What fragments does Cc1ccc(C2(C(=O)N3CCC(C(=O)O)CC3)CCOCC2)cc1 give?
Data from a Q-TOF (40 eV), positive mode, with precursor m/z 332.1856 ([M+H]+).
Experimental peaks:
91.054 11
105.070 96
115.055 9
117.070 78
119.086 83
131.086 62
142.078 20
145.102 100
147.081 19
157.102 41
175.112 41
Ion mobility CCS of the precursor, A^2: 174.0
